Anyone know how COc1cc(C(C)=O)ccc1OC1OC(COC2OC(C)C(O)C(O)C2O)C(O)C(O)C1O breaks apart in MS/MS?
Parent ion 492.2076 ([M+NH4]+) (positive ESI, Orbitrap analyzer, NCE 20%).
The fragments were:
Major (30-100%): [167.070 [C9H11O3+]]
Moderate (5-30%): [85.028 [C4H5O2+], 129.054 [C6H9O3+]]
Minor (0-5%): [71.049 [C4H7O+], 147.065 [C6H11O4+]]
